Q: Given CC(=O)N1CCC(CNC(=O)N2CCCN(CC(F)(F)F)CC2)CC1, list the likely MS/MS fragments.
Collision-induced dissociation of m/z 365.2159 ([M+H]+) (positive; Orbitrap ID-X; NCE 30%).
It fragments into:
5-30% | 181.059 [C6H8F3N2O+]	209.090 [C8H12F3N2O+]
above 30% of base peak | 183.111 [C7H14F3N2+]
